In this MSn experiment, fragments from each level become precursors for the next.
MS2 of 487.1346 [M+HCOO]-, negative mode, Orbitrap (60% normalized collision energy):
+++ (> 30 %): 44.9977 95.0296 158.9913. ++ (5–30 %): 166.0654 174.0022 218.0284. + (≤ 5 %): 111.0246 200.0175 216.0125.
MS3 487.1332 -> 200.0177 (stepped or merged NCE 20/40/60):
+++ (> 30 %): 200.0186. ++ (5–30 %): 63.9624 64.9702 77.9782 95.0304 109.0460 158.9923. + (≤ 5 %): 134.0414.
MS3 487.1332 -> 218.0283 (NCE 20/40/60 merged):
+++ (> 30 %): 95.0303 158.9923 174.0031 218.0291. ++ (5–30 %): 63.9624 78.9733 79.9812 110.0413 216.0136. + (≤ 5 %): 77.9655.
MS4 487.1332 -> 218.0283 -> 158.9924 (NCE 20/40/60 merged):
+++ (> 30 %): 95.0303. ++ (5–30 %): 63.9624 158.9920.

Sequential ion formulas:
C24H24FN2O6S- -(C13H16FNO4)-> C11H8NO2S-
What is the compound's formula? C23H23FN2O4S. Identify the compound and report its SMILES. O=S(=O)(c1ccc(F)cc1)N(CCO)CC(O)Cn1c2ccccc2c2ccccc21.
